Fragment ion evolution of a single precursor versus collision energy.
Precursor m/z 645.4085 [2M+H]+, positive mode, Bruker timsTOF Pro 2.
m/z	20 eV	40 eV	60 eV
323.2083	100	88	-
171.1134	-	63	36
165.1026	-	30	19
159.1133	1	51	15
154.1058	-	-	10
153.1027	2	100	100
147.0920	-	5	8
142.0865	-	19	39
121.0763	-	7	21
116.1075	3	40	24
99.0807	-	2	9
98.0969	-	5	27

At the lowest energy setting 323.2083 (C16H27N4O3+) is the base peak; at the highest, 153.1027 (C8H13N2O+) is.
1. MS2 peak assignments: 323.2083 C16H27N4O3+; 171.1134 C8H15N2O2+; 165.1026 C9H13N2O+; 159.1133 C7H15N2O2+; 153.1027 C8H13N2O+; 142.0865 C7H12NO2+; 121.0763 C7H9N2+; 116.1075 C6H14NO+
2. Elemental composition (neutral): C16H26N4O3
3. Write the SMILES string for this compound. CC1C(O)CCCN1C(=O)NCC1CCCOC1c1cn[nH]c1
